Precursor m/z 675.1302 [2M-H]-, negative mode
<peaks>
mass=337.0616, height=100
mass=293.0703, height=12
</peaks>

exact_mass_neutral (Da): 338.0685. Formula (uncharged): C13H14N4O5S. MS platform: Bruker timsTOF Pro 2. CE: 40 eV. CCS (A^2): 226.8.
